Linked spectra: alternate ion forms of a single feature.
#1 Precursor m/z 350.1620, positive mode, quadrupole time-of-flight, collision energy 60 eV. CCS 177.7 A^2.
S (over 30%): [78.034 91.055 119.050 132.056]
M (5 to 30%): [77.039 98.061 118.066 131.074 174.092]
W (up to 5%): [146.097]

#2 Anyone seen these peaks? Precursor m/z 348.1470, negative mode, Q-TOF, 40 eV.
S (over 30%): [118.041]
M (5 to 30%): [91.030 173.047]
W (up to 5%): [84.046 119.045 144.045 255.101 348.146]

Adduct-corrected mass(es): 349.1547 from 350.1620 as [M+H]+; 349.1543 from 348.1470 as [M-H]-.
FORMULA	C19H19N5O2
FRAGMENTS	from the [M+H]+ precursor, 132.056 C7H6N3+; 119.050 C8H7O+; 98.061 C5H8NO+; 91.055 C7H7+; 78.034 C5H4N+
SMILES	O=C1CCCN1Cc1cccc(C(=O)NCc2nnc3ccccn23)c1
NAME	3-[(2-oxopyrrolidin-1-yl)methyl]-N-({[1,2,4]triazolo[4,3-a]pyridin-3-yl}methyl)benzamide
